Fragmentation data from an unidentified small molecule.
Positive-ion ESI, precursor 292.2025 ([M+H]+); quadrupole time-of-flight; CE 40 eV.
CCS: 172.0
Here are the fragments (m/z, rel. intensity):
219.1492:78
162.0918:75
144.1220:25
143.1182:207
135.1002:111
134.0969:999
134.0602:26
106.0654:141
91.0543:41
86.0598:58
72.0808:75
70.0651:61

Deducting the [M+H]+ adduct from the precursor gives 292.2025 - 1.0073 = 291.1952 Da.
Formula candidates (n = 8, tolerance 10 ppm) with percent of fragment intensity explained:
C16H25N3O2 +1.9 ppm, 96%
C13H26FN3O3 -2.0 ppm, 24%
C9H22FN9O +7.2 ppm, 26%
The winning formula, C16H25N3O2, shows a +1.9 ppm deviation and RDBE 6.
Working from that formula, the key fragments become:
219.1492 C13H19N2O+, loss of C3H7NO
162.0918 C10H12NO+, loss of C6H14N2O
143.1182 C7H15N2O+, loss of C9H11NO
134.0969 C9H12N+, loss of C7H14N2O2
106.0654 C7H8N+, loss of C9H18N2O2
91.0543 C7H7+, loss of C9H19N3O2
86.0598 C4H8NO+, loss of C12H18N2O
72.0808 C4H10N+, loss of C12H16N2O2
70.0651 C4H8N+, loss of C12H18N2O2
Substructures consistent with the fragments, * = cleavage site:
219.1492 *CN(CC)CC(=O)N(CC)c1ccccc1
162.0918 *CC(=O)N(CC)c1ccccc1
143.1182 *CN(CC)CC(=O)N(C)C
106.0654 *CN(*)c1ccccc1
Structure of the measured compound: 2-{[(dimethylcarbamoyl)methyl](ethyl)amino}-N-ethyl-N-phenylacetamide, C16H25N3O2, CCN(CC(=O)N(C)C)CC(=O)N(CC)c1ccccc1.
